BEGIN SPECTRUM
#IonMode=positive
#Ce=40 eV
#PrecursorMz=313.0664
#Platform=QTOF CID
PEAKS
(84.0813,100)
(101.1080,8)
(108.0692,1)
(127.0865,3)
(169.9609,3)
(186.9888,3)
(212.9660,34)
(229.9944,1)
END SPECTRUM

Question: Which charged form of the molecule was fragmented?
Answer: [M+H]+
Question: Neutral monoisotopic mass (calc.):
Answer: 312.0586
Question: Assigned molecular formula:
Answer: C12H17BrN4O
Question: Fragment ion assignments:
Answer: 212.9660 C7H6BrN2O+, 101.1080 C5H13N2+, 84.0813 C5H10N+
Question: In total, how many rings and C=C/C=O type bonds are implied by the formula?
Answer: 6
Question: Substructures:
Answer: secondary amine; urea; pyridine; piperidine; aryl bromide
Question: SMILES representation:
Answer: Cc1ncc(Br)cc1NC(=O)NC1CCCNC1
